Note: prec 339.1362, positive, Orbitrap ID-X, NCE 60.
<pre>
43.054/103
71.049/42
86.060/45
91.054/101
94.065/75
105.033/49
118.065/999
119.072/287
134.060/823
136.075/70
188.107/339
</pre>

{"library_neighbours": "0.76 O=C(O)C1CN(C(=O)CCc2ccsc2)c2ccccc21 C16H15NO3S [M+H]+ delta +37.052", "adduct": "[M+H]+", "neutral_mass": "338.1300", "candidate_formulas": "C17H15FN6O (-0.6 ppm), C20H14N6 (+2.7 ppm), C16H22N2O4S (-3.3 ppm), C10H21F3N2O7 (-3.4 ppm), C13H24Cl2N4O2 (+3.8 ppm); 34 CHNOPSFCl formulas within 5 ppm", "formula": "C16H22N2O4S", "fragments": "188.107 C12H14NO+; 119.072 C8H9N+; 118.065 C8H8N+; 94.065 C6H8N+; 91.054 C7H7+; 86.060 C4H8NO+; 71.049 C4H7O+; 43.054 C3H7+", "smiles": "CC(C)C(=O)N1CCc2cc(S(=O)(=O)N3CCOCC3)ccc21", "name": "2-methyl-1-(5-(morpholinosulfonyl)indolin-1-yl)propan-1-one"}
